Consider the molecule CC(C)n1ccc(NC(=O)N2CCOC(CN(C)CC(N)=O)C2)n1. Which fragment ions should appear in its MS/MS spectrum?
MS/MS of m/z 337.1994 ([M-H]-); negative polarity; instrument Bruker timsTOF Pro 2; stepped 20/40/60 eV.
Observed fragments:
337.202 : 0.99
186.125 : 0.88
168.113 : 0.10
129.066 : 0.28
111.055 : 0.04
87.056 : 1.00
